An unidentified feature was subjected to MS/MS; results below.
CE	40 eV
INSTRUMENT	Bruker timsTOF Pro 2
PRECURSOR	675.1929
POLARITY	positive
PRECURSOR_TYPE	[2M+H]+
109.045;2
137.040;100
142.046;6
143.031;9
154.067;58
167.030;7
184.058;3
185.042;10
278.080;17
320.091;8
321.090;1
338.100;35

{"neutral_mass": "337.0926", "precursor_ion": "C34H29F6N2O6+", "fragments": "167.030 C9H5F2O+, 142.046 C7H6F2N+", "diagnostic_ions": "109.045 = fluorobenzyl", "formula": "C17H14F3NO3", "rdbe": "10", "groups": "carboxylic acid; amide; benzene ring; aryl fluoride", "smiles": "Cc1c(F)cccc1C(=O)NC(CC(=O)O)c1ccc(F)cc1F", "name": "3-(2,4-difluorophenyl)-3-[(3-fluoro-2-methylphenyl)formamido]propanoic acid"}
